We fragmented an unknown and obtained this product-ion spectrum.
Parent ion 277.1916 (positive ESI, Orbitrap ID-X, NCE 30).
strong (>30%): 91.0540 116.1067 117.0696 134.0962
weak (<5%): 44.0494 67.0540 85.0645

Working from [M+H]+: M = 277.1916 - 1.0073 = 276.1843 Da.
At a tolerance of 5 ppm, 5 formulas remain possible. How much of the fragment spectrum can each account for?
C9H24N8S -0.5 ppm, 1%
C16H24N2O2 +2.0 ppm, 100%
C13H25FN2O3 -2.2 ppm, 33%
C14H29O3P -4.0 ppm, 1%
C15H29ClO2 -4.7 ppm, 1%
C16H24N2O2 was retained as the molecular formula: +2.0 ppm, RDBE 6, best fragment agreement.
Interpreting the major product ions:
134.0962 C9H12N+, loss of C7H13NO2
117.0696 C9H9+, loss of C7H16N2O2
116.1067 C6H14NO+, loss of C10H11NO
91.0540 C7H7+, loss of C9H18N2O2; benzyl/tropylium
Candidate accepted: CN(C(=O)C(N)CCc1ccccc1)C1CCOCC1, C16H24N2O2.
